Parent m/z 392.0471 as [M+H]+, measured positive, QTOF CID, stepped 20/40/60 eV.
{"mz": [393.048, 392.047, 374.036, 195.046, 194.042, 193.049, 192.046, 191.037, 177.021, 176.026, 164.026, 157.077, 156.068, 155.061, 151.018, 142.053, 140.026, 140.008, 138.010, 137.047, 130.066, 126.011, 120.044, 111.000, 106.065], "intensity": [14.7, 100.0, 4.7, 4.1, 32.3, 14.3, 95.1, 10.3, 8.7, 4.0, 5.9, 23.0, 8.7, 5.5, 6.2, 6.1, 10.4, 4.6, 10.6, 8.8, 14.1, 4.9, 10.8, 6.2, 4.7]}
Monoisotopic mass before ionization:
391.0394
State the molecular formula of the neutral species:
C17H14ClN3O4S
Annotate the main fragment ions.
374.036 C17H13ClN3O3S+; 177.021 C9H6ClN2+; 157.077 C10H9N2+; 155.061 C10H7N2+; 120.044 C7H6NO+; 111.000 C6H4Cl+
Any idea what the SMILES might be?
Cc1c(S(=O)(=O)Nc2ccc(C(=O)O)cc2)cnn1-c1ccccc1Cl
